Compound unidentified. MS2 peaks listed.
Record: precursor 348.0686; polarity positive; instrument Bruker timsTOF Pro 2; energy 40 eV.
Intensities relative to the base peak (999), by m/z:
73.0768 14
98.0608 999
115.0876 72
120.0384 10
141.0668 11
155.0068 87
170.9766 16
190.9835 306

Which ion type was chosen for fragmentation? [M+H]+
What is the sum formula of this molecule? C14H16Cl2FN3O2
Which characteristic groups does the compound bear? lactam, urea, benzene ring, aryl fluoride, aryl chloride
Which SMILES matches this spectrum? CC(NC(=O)NC1CC(=O)N(C)C1)c1cc(F)c(Cl)cc1Cl
